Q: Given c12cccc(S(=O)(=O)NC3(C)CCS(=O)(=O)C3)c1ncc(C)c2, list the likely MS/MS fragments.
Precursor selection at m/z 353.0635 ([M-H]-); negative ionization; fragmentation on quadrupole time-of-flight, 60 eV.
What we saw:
63.963 (76, O2S-), 77.979 (3, CH2O2S-), 78.987 (100, CH3O2S-), 157.077 (10), 221.038 (3, C10H9N2O2S-)
CCS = 178.3
